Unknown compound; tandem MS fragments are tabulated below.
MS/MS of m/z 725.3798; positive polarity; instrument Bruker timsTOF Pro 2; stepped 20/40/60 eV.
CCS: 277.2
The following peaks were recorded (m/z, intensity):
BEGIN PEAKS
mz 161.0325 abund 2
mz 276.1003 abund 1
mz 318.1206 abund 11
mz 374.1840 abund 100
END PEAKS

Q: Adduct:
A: [2M+Na]+
Q: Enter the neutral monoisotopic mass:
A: 351.1947
Q: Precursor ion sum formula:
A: C42H50N6NaO4+
Q: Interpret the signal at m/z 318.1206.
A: C17H17N3NaO2+
Q: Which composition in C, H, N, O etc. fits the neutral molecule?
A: C21H25N3O2
Q: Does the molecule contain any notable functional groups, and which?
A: amide; benzene ring
Q: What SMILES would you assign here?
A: CN(C(=O)CCCc1nc(C(C)(C)C)no1)c1cccc2ccccc12
